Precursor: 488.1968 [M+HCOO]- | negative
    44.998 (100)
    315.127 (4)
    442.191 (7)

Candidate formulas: C18H34FNO8S (-0.7 ppm), C22H29N5O3S (-1.2 ppm), C13H31FN9O3PS (-1.4 ppm), C19H36ClFNO5P (-4.0 ppm); 69 CHNOPSFCl formulas within 5 ppm. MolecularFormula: C22H29N5O3S. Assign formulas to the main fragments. 442.191 C22H28N5O3S-. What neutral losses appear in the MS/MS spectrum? CH2O2 (formic acid from the adduct) to 442.191. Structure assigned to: 2-({6-[4-(3-METHOXYPHENYL)PIPERAZIN-1-YL]PYRIMIDIN-4-YL}SULFANYL)-N-[(OXOLAN-2-YL)METHYL]ACETAMIDE. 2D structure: COc1cccc(N2CCN(c3cc(SCC(=O)NCC4CCCO4)ncn3)CC2)c1. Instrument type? Orbitrap ID-X. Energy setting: NCE 20.
